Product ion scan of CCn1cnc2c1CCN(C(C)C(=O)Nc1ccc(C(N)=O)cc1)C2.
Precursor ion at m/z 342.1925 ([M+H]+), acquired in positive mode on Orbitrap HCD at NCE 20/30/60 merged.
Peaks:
small [up to 5%]: 220.1083 [C11H14N3O2+]
medium [5 to 30%]: 44.0493 [C2H6N+]; 56.0492 [C3H6N+]; 95.0600 [C5H7N2+]; 149.0706 [C8H9N2O+]; 178.1339 [C10H16N3+]; 342.1924 [C18H24N5O2+]
large [over 30%]: 123.0914 [C7H11N2+]
